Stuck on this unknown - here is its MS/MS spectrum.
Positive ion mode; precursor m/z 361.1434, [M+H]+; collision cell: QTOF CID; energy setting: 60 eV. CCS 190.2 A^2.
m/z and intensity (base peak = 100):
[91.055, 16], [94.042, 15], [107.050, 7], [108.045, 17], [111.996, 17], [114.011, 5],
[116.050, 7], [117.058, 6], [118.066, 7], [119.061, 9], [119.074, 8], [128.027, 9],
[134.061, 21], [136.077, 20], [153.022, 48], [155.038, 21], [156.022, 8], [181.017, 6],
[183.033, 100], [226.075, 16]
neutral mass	360.1353
precursor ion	C18H22ClN4O2+
fragments	183.033 C8H8ClN2O+; 155.038 C7H8ClN2+; 153.022 C7H6ClN2+; 136.077 C8H10NO+; 134.061 C8H8NO+
formula	C18H21ClN4O2
rdbe	10
groups	amide; phenol; aniline nitrogen; benzene ring; pyridine; piperazine; aryl chloride
smiles	N1(c2ncc(C(=O)N(C)C)cc2Cl)CCN(c2ccc(O)cc2)CC1
name	5-chloro-6-[4-(4-hydroxyphenyl)piperazin-1-yl]-N,N-dimethylpyridine-3-carboxamide
